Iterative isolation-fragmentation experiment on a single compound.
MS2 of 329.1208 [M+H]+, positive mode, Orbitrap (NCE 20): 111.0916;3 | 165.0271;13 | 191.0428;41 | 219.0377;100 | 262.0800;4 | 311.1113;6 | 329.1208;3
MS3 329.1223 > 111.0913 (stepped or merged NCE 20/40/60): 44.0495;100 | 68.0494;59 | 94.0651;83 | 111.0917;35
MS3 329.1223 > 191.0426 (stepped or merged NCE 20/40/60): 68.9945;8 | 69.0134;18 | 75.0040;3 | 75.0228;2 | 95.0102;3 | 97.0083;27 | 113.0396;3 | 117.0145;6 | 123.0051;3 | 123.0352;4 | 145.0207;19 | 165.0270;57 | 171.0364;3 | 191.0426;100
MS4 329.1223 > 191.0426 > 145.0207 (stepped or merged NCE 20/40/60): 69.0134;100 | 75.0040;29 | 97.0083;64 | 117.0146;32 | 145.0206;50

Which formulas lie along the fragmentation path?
C14H16F3N4O2+ -(C8H5F3N2O2)-> C6H11N2+
C14H16F3N4O2+ -(C7H10N2O)-> C7H6F3N2O+ -(C2H3F)-> C5H3F2N2O+
{"formula": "C14H15F3N4O2", "smiles": "CC(C(=O)NCCn1cccc1)n1nc(C(F)(F)F)ccc1=O"}
